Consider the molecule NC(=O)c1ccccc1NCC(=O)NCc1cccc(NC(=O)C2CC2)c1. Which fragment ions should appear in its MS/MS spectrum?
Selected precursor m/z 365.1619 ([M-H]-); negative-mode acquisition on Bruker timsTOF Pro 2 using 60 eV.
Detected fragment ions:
- [84.0449,9] "C4H6NO-"
- [92.0493,8] "C6H6N-"
- [102.0357,53] "C7H4N-"
- [105.0587,13] "C7H7N-"
- [117.0455,100] "C7H5N2-"
- [118.0317,5] "C7H4NO-"
- [121.0771,84] "C7H9N2-"
- [131.0607,17] "C8H7N2-"
- [132.0440,10]
- [145.0408,37] "C8H5N2O-"
- [158.0610,4] "C10H8NO-"
- [160.0763,15] "C10H10NO-"
- [187.0876,4] "C11H11N2O-"
- [189.1045,20] "C11H13N2O-"
- [215.0810,8]
CCS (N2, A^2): 185.3
